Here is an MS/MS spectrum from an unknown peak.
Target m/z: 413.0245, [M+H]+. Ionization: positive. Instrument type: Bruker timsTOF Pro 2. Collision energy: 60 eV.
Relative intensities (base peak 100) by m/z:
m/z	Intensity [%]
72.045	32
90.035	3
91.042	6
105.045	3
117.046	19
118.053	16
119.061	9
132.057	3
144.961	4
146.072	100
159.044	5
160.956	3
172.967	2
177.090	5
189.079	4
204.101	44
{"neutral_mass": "412.0164", "precursor_ion": "C16H15Cl2N4O3S+", "fragments": "146.072 C8H8N3+, 144.961 C6H3Cl2+, 119.061 C7H7N2+, 118.053 C7H6N2+, 91.042 C6H5N+, 90.035 C6H4N+", "formula": "C16H14Cl2N4O3S", "rdbe": "11", "groups": "aniline nitrogen, sulfonamide, benzene ring, aryl chloride", "name": "2,4-dichloro-N-{4-[5-(dimethylamino)-1,3,4-oxadiazol-2-yl]phenyl}benzene-1-sulfonamide", "smiles": "CN(C)c1nnc(-c2ccc(NS(=O)(=O)c3ccc(Cl)cc3Cl)cc2)o1"}
